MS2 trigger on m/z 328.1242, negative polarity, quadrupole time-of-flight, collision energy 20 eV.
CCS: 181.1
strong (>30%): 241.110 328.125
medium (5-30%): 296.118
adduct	[M-H]-
formula	C16H19N5OS
rdbe	10
smiles	CCc1nsc(NC(c2cccc(OC)c2)c2nccn2C)n1
